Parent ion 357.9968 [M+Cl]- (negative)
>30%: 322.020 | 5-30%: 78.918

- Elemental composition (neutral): C13H14BrN3O2
- For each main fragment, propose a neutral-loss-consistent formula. 322.020 C13H13BrN3O2-, 78.918 Br-
- Which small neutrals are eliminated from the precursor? ClH (hydrogen chloride) to 322.020
- Key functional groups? carboxylic acid; aniline nitrogen; benzene ring; imidazole; aryl bromide
- Best-matching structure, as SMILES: O=C(O)c1cc(Br)cc(NCCCn2ccnc2)c1
- Which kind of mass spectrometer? Orbitrap ID-X
- Collision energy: 20% (normalized)
